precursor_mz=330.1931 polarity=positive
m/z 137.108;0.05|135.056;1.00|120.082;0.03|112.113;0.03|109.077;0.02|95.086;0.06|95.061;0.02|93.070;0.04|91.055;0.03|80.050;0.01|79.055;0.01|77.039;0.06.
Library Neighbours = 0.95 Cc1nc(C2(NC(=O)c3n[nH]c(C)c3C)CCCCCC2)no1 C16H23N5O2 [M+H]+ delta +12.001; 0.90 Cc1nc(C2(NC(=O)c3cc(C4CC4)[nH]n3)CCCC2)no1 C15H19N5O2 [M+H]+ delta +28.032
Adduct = [M+H]+
Neutral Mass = 329.1852
Candidate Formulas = C14H24FN5O3 (-1.5 ppm), C17H23N5O2 (+2.0 ppm), C16H28ClN3O2 (-3.6 ppm), C14H27N5O2S (-8.3 ppm); 26 CHNOPSFCl formulas within 10 ppm
Formula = C17H23N5O2
Rdbe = 9
Smiles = Cc1nc(C2(NC(=O)c3n[nH]c4c3CCC4)CCCCCC2)no1
Name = N-[1-(5-methyl-1,2,4-oxadiazol-3-yl)cycloheptyl]-1H,4H,5H,6H-cyclopenta[c]pyrazole-3-carboxamide
Instrument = Bruker timsTOF Pro 2
Collision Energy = 60 eV
Ccs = 180.9
